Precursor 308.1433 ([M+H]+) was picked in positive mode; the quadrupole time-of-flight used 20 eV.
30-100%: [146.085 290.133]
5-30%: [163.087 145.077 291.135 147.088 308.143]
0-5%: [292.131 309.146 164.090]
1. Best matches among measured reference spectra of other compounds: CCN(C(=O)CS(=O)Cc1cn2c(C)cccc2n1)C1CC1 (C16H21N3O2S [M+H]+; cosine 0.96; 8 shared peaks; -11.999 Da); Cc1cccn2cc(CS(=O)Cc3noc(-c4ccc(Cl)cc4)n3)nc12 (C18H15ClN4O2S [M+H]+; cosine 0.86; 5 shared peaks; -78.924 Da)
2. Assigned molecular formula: C15H21N3O2S
3. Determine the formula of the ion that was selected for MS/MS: C15H22N3O2S+
4. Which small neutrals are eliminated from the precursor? H2O (water) to 290.133
5. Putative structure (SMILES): Cc1cccc2nc(CS(=O)CC(=O)NC(C)(C)C)cn12
6. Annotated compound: N-tert-butyl-2-({5-methylimidazo[1,2-a]pyridin-2-yl}methanesulfinyl)acetamide
